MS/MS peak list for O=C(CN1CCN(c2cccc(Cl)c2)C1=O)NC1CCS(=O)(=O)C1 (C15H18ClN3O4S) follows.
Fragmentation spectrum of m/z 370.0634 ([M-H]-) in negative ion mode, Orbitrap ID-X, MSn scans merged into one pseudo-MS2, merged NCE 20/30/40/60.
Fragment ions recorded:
data = [(41.9982, 100.0), (63.9616, 17.4), (78.9851, 9.6), (98.0118, 2.0), (99.0195, 8.0), (125.0344, 2.3), (126.0111, 6.7), (252.0532, 65.8), (370.0612, 7.0)]
